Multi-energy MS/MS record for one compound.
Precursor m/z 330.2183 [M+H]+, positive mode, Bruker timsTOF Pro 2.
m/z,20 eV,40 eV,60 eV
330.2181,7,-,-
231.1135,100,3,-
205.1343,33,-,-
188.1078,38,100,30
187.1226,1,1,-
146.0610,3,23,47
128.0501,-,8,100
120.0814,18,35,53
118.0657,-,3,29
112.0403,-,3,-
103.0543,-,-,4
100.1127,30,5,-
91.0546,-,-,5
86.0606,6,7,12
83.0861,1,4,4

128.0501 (C9H6N+) becomes the base peak at high energy, while 231.1135 (C13H15N2O2+) holds that role at low energy.
Formula: C19H27N3O2
Name: 1-cyclohexyl-3-[4-(2,3-dihydro-1H-indol-1-yl)-4-oxobutyl]urea
Smiles: O=C(NCCCC(=O)N1CCc2ccccc21)NC1CCCCC1
